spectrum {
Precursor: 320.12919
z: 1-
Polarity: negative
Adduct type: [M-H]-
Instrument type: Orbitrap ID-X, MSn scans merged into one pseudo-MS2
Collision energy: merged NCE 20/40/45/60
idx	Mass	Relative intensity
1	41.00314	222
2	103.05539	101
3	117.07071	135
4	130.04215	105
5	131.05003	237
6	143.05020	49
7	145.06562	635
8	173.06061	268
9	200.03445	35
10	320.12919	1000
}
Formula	C20H19NO3
Fragments	173.06061 C11H9O2-; 145.06562 C10H9O-; 131.05003 C9H7O-; 117.07071 C9H9-; 41.00314 C2HO-
Smiles	CC(=O)C1=C(O)C(=O)N(C(C)c2ccccc2)C1c1ccccc1
